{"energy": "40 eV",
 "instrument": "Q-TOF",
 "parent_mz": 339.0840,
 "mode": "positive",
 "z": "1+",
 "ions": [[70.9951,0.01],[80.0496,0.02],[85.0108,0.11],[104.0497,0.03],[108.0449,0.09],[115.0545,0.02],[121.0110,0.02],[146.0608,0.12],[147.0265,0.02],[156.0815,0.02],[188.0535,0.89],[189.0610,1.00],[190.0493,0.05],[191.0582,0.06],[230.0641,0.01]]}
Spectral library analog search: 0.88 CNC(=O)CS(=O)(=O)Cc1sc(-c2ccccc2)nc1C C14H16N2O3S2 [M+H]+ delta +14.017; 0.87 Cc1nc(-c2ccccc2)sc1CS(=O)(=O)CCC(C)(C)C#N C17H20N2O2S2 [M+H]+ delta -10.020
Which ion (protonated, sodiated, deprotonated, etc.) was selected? [M+H]+
Determine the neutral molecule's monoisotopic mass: 338.0759
What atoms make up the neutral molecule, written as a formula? C15H18N2O3S2
Main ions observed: 189.0610 C11H11NS+, 188.0535 C11H10NS+
Can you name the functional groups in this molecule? amide, sulfone, benzene ring, thiazole
Propose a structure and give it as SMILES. Cc1nc(-c2ccccc2)sc1CS(=O)(=O)CC(=O)N(C)C
